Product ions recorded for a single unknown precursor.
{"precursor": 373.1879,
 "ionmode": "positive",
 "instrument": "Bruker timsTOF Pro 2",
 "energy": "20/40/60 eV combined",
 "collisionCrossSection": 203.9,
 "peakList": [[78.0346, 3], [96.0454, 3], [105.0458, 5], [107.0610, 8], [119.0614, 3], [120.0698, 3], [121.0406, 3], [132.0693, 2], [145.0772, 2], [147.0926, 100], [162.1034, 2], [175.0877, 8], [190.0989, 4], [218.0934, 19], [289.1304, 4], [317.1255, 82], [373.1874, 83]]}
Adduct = [M+H]+
Formula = C19H24N4O4
Smiles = CC(C)(C)OCc1cc(C(=O)NC2CCCN(c3cccnc3)C2=O)no1
